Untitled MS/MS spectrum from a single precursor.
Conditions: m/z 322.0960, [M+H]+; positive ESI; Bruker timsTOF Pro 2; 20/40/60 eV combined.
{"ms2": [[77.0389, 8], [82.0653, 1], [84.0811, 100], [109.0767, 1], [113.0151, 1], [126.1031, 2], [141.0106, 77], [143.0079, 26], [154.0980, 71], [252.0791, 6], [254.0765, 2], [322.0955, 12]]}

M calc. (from [M+H]+): 322.0960 - 1.0073 = 321.0887 Da
Taking C15H16ClN3O3 from the 68 candidates at 10 ppm (+2.2 ppm error, RDBE 9).
Key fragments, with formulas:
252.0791 C13H15ClNO2+, loss of C2H2N2O
154.0980 C7H12N3O+, loss of C8H5ClO2
141.0106 C7H6ClO+, loss of C8H11N3O2
84.0811 C5H10N+, loss of C10H7ClN2O3; tetrahydropyridinium (piperidine type)
77.0389 C6H5+, loss of C9H12ClN3O3; phenyl
The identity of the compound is O=C(Cc1ccc(O)cc1Cl)N1CCCCC1c1ncon1, formula C15H16ClN3O3.
No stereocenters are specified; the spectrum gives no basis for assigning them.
